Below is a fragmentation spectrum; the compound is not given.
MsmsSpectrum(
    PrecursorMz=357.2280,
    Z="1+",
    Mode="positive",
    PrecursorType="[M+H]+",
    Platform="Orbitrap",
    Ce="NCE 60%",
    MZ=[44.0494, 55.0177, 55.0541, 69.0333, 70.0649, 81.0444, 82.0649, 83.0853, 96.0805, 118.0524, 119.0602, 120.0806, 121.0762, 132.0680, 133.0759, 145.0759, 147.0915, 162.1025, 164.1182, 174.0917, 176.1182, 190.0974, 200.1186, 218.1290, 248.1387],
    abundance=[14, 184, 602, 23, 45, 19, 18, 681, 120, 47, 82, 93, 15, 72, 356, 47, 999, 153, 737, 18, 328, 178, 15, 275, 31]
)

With [M+H]+ as the ion type, we get M = 357.2280 - 1.0073 = 356.2207.
Q: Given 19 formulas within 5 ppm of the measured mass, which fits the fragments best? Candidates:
C15H29ClN8 +1.0 ppm, 95%
C20H28N4O2 -1.4 ppm, 99%
C13H25FN10O +2.9 ppm, 99%
C17H29FN4O3 -4.6 ppm, 89%
Fragment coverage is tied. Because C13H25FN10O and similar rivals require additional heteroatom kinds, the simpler C20H28N4O2 is chosen (-1.4 ppm; RDBE 9).
Subformula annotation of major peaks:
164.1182 C9H14N3+, loss of C11H15NO2
147.0915 C9H11N2+, loss of C11H18N2O2
133.0759 C8H9N2+, loss of C12H20N2O2
83.0853 C6H11+, loss of C14H18N4O2
55.0541 C4H7+, loss of C16H22N4O2
Interpreted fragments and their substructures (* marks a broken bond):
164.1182 *N1CCC(c2ccncn2)CC1
147.0915 *CCC(CC*)c1ccncn1
83.0853 *C1CCCCC1
The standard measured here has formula C20H28N4O2 and structure O=C(C1CN(C(=O)C2CCCCC2)C1)N1CCC(c2ccncn2)CC1.
